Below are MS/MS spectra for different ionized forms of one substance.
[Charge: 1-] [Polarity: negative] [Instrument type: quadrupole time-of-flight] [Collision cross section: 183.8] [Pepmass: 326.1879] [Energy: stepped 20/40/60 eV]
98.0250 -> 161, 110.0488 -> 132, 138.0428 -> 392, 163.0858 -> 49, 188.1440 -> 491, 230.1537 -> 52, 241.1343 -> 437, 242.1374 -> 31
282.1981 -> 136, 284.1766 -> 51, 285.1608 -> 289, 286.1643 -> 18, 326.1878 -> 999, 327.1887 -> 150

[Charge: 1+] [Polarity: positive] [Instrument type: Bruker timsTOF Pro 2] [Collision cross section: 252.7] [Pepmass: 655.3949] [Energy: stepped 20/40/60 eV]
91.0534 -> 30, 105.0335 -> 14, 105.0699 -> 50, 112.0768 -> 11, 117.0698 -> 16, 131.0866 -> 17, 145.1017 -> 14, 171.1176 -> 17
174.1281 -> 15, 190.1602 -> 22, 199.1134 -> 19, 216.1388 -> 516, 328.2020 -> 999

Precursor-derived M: 327.1952 from 326.1879 as [M-H]-, 327.1938 from 655.3949 as [2M+H]+.
Q: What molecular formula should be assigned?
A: C19H25N3O2
Q: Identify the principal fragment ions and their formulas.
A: from the [M-H]- precursor, 285.1608 C17H21N2O2-, 282.1981 C18H24N3-, 188.1440 C13H18N-, 138.0428 C6H6N2O2-, 110.0488 C5H6N2O-
Q: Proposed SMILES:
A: Cc1noc(C)c1NC(=O)N1CCCC(C)(c2ccccc2)CC1
Q: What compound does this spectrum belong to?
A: N-(3,5-dimethyl-1,2-oxazol-4-yl)-4-methyl-4-phenylazepane-1-carboxamide
